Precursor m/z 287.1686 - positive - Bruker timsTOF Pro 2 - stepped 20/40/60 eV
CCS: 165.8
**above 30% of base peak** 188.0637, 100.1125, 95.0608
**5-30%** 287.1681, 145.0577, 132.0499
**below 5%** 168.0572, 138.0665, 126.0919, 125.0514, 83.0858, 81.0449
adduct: [M+H]+
neutral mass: 286.1605
precursor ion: C13H21F2N4O+
fragments: 188.0637 C7H8F2N3O+, 145.0577 C6H7F2N2+, 132.0499 C5H6F2N2+, 100.1125 C6H14N+, 95.0608 C5H7N2+
formula: C13H20F2N4O
rdbe: 5
groups: urea, piperidine, imidazole
smiles: CC1CCN(C(=O)NCCc2nccn2C(F)F)CC1
name: N-{2-[1-(difluoromethyl)-1H-imidazol-2-yl]ethyl}-4-methylpiperidine-1-carboxamide
